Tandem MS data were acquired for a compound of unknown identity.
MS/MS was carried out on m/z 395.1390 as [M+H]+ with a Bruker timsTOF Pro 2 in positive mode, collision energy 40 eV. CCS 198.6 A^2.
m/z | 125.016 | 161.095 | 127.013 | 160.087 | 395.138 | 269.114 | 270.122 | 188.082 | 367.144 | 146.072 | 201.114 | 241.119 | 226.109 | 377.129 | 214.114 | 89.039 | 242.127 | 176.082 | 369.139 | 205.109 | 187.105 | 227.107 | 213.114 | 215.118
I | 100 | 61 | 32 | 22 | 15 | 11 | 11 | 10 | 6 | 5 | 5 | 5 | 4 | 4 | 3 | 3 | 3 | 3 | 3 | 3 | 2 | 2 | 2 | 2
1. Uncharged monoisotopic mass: 394.1309
2. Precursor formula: C20H20ClN6O+
3. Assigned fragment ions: 269.114 C13H13N6O+, 160.087 C9H10N3+, 125.016 C7H6Cl+
4. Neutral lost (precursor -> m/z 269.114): C7H7Cl
5. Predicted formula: C20H19ClN6O
6. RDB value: 14
7. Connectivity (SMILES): Cc1cc(C(=O)Nc2ccnn2Cc2cccc(Cl)c2)c2c(C)nn(C)c2n1
8. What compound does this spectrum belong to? N-{1-[(3-chlorophenyl)methyl]-1H-pyrazol-5-yl}-1,3,6-trimethyl-1H-pyrazolo[3,4-b]pyridine-4-carboxamide
